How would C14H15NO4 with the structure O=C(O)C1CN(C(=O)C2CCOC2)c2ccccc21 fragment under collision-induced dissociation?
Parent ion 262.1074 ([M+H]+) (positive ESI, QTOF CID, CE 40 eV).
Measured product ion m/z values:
71.0497:7[C4H7O+] 91.0546:8[C7H7+] 99.0450:8[C5H7O2+] 116.0492:4[C8H6N+] 118.0652:100[C8H8N+] 130.0645:3[C9H8N+] 134.0600:5[C8H8NO+] 170.0611:2[C11H8NO+]
CCS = 154.3
